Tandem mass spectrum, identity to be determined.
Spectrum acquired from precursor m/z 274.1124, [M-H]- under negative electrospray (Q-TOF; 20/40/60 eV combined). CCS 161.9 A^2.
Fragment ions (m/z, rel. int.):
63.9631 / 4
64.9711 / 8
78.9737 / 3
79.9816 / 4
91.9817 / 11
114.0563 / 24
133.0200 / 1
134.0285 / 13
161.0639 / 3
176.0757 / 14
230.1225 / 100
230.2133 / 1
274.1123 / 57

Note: [M-H]- assumed; M = 274.1124 + 1.0073 = 275.1197 Da.
Q: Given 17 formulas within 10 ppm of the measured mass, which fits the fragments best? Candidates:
C11H19FN3O2P -0.8 ppm, 20%
C10H15F2N5O2 +1.1 ppm, 81%
C12H21NO4S +2.0 ppm, 91%
C7H16F3N5O3 -3.1 ppm, 13%
C8H14F5N5 +10.0 ppm, 15%
The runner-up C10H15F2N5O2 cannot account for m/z 91.9817, which C12H21NO4S explains as CH2NO2S-.
The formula C12H21NO4S best accounts for the observed fragments, at +2.0 ppm and RDBE 3.
Fragments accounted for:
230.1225 C11H20NO2S-, loss of carbon dioxide (CO2)
176.0757 C7H14NO2S-, loss of C5H6O2
134.0285 C4H8NO2S-, loss of C8H12O2
114.0563 C5H8NO2-, loss of C7H12O2S
91.9817 CH2NO2S-, loss of C11H18O2
79.9816 H2NO2S-, loss of C12H18O2
64.9711 HO2S-, loss of C12H19NO2
63.9631 O2S-, loss of C12H20NO2
Fragment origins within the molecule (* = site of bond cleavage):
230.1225 *C1CCN(S(=O)(=O)CC2CCCCC2)C1
176.0757 *N(*)S(=O)(=O)CC1CCCCC1
134.0285 *C1CCN(S(*)(=O)=O)C1
114.0563 *N1CCC(C(=O)O)C1
Confirmed: O=C(O)C1CCN(S(=O)(=O)CC2CCCCC2)C1 (C12H21NO4S).
Stereochemistry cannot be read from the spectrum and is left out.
